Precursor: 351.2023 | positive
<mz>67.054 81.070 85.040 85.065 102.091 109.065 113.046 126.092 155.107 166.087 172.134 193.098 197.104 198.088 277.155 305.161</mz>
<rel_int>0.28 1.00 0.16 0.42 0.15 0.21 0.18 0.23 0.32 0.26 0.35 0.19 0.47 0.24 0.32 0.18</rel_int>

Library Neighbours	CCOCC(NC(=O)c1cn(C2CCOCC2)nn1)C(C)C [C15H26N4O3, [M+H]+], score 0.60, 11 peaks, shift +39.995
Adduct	[M+H]+
Candidate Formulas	C17H26N4O4 (-1.1 ppm), C11H27N8O3P (+1.9 ppm), C10H26N10O2S (-3.0 ppm), C14H27FN4O5 (-4.4 ppm); 18 CHNOPSFCl formulas within 5 ppm
Formula	C17H26N4O4
Smiles	CCOC(=O)C1CCC(NC(=O)c2cn(C3CCOCC3)nn2)CC1
Instrument	Orbitrap ID-X
Collision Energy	30% (normalized)
